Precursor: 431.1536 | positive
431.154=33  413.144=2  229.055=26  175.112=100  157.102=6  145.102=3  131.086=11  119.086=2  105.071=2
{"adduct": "[M+H]+", "formula": "C23H24ClFN2O3", "smiles": "Cc1ccccc1C1(C(=O)NC2CCN(c3ccc(Cl)c(F)c3)C2=O)CCOCC1", "instrument": "Bruker timsTOF Pro 2", "collision_energy": "20 eV", "ccs": "203.6"}
